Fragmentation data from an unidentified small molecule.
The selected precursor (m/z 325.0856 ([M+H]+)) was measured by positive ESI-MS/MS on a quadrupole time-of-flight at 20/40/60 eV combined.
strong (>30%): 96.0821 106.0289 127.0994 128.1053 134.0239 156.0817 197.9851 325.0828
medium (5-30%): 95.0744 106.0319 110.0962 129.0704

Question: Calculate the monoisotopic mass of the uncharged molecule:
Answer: 324.0780
Question: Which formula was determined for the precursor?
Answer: C14H17N2O5S+
Question: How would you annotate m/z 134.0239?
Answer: C7H4NO2+
Question: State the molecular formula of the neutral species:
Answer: C14H16N2O5S
Question: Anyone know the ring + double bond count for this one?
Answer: 8
Question: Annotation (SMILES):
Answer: O=c1[nH]c2ccc(S(=O)(=O)N3CCOCC3C3CC3)cc2o1
